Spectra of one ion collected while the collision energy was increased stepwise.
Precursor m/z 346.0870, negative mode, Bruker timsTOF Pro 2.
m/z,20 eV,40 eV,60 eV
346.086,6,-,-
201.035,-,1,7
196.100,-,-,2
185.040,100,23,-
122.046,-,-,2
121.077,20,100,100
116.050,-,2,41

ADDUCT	[M-H]-
FRAGMENTS	121.077 C7H9N2-, 116.050 C8H6N-
FORMULA	C16H17N3O4S
SMILES	Cn1nc(C2CC2)cc1S(=O)(=O)N1c2ccccc2CC1C(=O)O
